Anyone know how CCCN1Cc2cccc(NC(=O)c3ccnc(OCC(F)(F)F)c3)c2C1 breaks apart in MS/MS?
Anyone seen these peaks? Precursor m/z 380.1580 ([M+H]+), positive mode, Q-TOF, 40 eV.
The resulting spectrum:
Large, > 30 %:
204.0277; 309.0854; 323.1014; 338.1125; 378.1432; 380.1597
Medium, 5–30 %:
121.0658; 133.0770; 146.0603; 175.1234; 176.0327; 178.0481; 190.0481; 211.0869; 223.0876; 293.0898; 305.0913; 311.1008; 321.0848; 336.0963
